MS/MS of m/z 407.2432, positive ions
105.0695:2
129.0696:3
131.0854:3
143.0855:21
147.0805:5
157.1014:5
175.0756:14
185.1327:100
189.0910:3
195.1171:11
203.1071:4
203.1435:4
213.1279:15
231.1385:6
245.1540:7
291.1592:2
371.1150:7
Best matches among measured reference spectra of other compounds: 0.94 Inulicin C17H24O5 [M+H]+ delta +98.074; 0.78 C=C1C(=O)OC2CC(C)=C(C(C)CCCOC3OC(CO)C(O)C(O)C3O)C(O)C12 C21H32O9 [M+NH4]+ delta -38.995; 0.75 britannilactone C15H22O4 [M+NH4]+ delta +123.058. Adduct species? [M+H]+. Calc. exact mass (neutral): 406.2355. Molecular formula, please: C23H34O6. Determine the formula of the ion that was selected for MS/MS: C23H35O6+. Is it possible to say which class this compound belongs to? Lipids and lipid-like molecules > Prenol lipids > Terpene lactones. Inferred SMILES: C=C1C(=O)OC2CC(C)=C(C(C)CCCOC(C)=O)C(OC(=O)CC(C)CC)C12. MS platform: Orbitrap ID-X. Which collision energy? NCE 20.
